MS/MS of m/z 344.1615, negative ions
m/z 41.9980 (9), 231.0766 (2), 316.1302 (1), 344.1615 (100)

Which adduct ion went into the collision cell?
[M-H]-
Q: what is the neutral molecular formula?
C18H23N3O4
Top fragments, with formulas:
41.9980 CNO-
Substructure-indicative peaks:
41.9980 = cyanate
What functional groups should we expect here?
amide; imide; phenol; urea; benzene ring
Canonical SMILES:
CCC1(CC)NC(=O)N(CC(=O)N2CCc3ccc(O)cc3C2)C1=O
Instrument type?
Orbitrap ID-X
Energy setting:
20% (normalized)
